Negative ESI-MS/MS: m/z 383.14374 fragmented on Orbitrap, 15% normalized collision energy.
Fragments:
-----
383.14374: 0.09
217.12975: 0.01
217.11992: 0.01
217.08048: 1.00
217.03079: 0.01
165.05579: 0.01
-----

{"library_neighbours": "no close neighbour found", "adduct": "[M-H]-", "neutral_mass": "384.1508", "candidate_formulas": "C21H24N2O3S (+0.7 ppm), C19H26FO5P (+2.2 ppm), C24H20F4 (+2.4 ppm), C18H22F2N2O5 (+3.5 ppm), C18H22F6O2 (-3.6 ppm); 55 CHNOPSFCl formulas within 5 ppm", "formula": "C21H24N2O3S", "fragments": "217.08048 C12H13N2S-", "smiles": "CC(C)c1ccc(-c2csc(NC(=O)C3C4CCC(C4)C3C(=O)O)n2)cc1"}
